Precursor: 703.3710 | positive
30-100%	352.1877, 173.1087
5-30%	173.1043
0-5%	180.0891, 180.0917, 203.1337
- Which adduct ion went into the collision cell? [2M+H]+
- So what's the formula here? C18H21N7O
- What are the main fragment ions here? 352.1877 C18H22N7O+; 173.1087 C11H13N2+
- Annotation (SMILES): CCn1c(C(C)Nc2cc(COC)nc3ncnn23)nc2ccccc21
- Any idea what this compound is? N-[1-(1-ethyl-1H-1,3-benzodiazol-2-yl)ethyl]-5-(methoxymethyl)-[1,2,4]triazolo[1,5-a]pyrimidin-7-amine
- Which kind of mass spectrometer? Bruker timsTOF Pro 2
- Which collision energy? 40 eV
- Collision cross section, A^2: 260.7
